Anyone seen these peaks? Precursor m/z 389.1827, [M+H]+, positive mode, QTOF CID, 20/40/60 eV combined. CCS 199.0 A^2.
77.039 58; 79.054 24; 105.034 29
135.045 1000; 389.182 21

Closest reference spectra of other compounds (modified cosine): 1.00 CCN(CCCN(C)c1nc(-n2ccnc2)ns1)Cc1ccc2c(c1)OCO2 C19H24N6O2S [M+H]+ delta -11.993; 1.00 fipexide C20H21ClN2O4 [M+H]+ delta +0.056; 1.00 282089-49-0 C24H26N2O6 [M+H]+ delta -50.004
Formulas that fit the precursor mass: C19H24N4O5 (+1.9 ppm), C12H29N4O8P (+8.0 ppm), C17H23F3N4O3 (+8.2 ppm), C16H34Cl2N2O2S (+9.3 ppm), C22H26ClFN2O (+9.4 ppm); 100 CHNOPSFCl formulas within 10 ppm
Formula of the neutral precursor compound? C19H24N4O5
What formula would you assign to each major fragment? 135.045 C8H7O2+, 77.039 C6H5+
Annotation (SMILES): CCn1c(C2OCCC2C)nn(CC(=O)NCc2ccc3c(c2)OCO3)c1=O
